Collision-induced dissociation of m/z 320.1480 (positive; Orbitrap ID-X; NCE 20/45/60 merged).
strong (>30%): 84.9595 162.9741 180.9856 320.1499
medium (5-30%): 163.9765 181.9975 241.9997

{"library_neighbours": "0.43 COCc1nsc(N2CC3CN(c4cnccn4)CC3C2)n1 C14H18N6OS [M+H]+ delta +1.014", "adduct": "[M+Na]+", "formula": "C16H19N5O"}
